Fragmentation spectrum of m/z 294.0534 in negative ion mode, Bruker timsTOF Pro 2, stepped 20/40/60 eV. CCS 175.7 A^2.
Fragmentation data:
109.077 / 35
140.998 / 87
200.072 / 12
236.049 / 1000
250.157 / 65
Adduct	[M-H]-
Candidate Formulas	C8H6F5N7 (+0.7 ppm), C14H14ClNO4 (-1.6 ppm), C8H17F3NO3PS (-4.1 ppm), C7H16F3N3O2S2 (-9.9 ppm); 51 CHNOPSFCl formulas within 10 ppm
Formula	C14H14ClNO4
Smiles	O=C(O)COc1ccc(NC(=O)C2CC=CC2)cc1Cl
Name	2-[2-chloro-4-(cyclopent-3-ene-1-amido)phenoxy]acetic acid
